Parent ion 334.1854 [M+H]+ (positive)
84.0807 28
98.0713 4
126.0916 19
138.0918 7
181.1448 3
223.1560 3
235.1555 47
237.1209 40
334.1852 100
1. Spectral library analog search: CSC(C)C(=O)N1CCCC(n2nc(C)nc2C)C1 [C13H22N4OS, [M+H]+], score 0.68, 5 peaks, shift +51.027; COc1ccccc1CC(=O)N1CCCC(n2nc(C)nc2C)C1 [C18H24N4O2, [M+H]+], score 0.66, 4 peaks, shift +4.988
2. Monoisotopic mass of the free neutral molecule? 333.1776
3. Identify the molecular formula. C14H22F3N5O
4. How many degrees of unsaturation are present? 5
5. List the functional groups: amide; secondary amine; piperidine; trifluoromethyl
6. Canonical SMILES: Cc1nc(C)n(C2CCCN(C(=O)CCNCC(F)(F)F)C2)n1
7. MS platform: Bruker timsTOF Pro 2
8. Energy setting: 20 eV
9. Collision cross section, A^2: 166.1
